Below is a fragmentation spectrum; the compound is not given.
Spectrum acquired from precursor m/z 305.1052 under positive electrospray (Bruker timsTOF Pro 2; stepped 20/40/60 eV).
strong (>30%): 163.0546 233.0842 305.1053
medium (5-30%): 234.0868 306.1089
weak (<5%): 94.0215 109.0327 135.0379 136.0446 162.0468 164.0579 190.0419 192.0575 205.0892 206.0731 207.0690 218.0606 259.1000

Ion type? [M+H]+
Anyone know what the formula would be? C14H13FN4O3
Inferred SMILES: O=C(NC1CC(C(=O)O)C1)c1ccc(-n2cncn2)c(F)c1
